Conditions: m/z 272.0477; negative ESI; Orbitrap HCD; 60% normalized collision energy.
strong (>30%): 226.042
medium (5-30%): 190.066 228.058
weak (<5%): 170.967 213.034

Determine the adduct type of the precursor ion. [M-H]-. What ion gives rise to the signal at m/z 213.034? C13H8ClN-. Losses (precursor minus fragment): CO2 (carbon dioxide) to 228.058; CH2O2 (formic acid (or H2O + CO)) to 226.042. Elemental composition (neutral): C15H12ClNO2. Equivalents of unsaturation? 10. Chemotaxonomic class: Indoles and derivatives / Carbazoles. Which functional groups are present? carboxylic acid, benzene ring, indole, aryl chloride. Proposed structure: CC(C(=O)O)c1ccc2c(c1)[nH]c1ccc(Cl)cc12. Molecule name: carprofen.
